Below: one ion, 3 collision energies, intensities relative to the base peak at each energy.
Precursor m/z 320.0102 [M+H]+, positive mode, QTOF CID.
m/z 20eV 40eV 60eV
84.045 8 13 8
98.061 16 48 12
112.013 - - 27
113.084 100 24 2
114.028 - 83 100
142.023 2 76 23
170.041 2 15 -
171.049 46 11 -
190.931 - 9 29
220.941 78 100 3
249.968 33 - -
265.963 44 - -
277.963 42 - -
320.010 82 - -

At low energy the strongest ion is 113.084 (C6H11NO+), but at high energy 114.028 (C6H4F2+) outgrows it.
Q: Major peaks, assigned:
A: 277.963 C9H7BrF2NO2+; 265.963 C8H7BrF2NO2+; 249.968 C8H7BrF2NO+; 220.941 C7H4BrF2O+; 190.931 C6H2BrF2+; 171.049 C8H7F2NO+; 170.041 C8H6F2NO+; 142.023 C7H4F2O+
Q: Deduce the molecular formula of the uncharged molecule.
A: C12H12BrF2NO2
Q: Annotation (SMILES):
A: O=C(COc1c(F)cc(F)cc1Br)NCC1CC1
